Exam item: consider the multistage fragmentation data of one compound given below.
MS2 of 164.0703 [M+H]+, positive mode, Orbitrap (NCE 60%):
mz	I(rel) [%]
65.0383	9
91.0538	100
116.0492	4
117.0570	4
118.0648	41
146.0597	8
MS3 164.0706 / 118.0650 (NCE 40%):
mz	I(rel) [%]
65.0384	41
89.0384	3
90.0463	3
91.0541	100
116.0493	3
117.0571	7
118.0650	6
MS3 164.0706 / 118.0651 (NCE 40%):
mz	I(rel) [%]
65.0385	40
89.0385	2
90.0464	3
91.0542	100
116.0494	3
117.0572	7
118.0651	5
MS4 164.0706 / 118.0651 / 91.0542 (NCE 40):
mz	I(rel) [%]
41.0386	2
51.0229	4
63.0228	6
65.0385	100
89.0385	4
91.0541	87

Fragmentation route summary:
C9H10NO2+, minus CH2O2 gives C8H8N+, minus CHN gives C7H7+
FORMULA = C9H9NO2
SMILES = C(=O)(O)c1cccc2c1NCC2
